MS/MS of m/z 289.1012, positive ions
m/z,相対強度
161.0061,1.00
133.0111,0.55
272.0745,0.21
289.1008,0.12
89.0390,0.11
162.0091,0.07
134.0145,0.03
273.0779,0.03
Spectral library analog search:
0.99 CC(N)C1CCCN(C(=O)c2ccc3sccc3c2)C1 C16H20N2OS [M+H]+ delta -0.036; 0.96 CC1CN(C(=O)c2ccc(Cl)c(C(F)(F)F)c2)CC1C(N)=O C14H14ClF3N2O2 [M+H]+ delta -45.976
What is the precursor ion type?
[M+H]+
Elemental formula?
C15H16N2O2S
Fragment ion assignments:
272.0745 C15H14NO2S+, 161.0061 C9H5OS+, 133.0111 C8H5S+
Structure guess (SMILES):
NC(=O)C1CCCN(C(=O)c2ccc3sccc3c2)C1
Which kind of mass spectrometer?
Bruker timsTOF Pro 2
Collision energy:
20/40/60 eV combined
Collision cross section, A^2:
234.7
